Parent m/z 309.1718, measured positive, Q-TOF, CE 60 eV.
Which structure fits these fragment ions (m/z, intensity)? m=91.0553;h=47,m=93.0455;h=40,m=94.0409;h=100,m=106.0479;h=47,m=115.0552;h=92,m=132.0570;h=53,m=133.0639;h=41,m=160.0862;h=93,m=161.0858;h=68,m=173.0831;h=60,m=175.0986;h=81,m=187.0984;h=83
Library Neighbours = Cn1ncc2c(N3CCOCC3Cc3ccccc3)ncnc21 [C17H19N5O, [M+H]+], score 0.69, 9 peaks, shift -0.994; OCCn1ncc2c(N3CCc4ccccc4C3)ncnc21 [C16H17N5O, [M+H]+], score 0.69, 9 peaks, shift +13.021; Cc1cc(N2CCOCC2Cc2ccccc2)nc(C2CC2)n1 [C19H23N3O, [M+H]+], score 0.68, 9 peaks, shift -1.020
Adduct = [M+H]+
Candidate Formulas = C10H22ClFN8 (+1.7 ppm), C18H20N4O (+2.6 ppm), C17H25ClN2O (-3.3 ppm), C13H20F4N4 (+6.9 ppm), C15H24N4OS (-8.3 ppm); 24 CHNOPSFCl formulas within 10 ppm
Formula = C18H20N4O
Fragments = 187.0984 C10H11N4+, 175.0986 C9H11N4+, 173.0831 C9H9N4+, 161.0858 C10H11NO+, 160.0862 C9H10N3+, 132.0570 C7H6N3+, 115.0552 C9H7+, 91.0553 C7H7+
Diagnostic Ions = 91.0553 = benzyl/tropylium
Smiles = CCc1nc(C#N)cc(N2CCOCC2Cc2ccccc2)n1
